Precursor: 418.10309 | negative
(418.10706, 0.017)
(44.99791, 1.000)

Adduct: [M+HCOO]-
Formula: C17H25BrFNO2
Groups: alcohol; secondary amine; benzene ring; aryl fluoride; aryl bromide
Smiles: OCC(CNCC(O)c1ccc(F)c(Br)c1)CC1CCCC1
Instrument: Orbitrap ID-X
Collision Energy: merged NCE 15/20/60
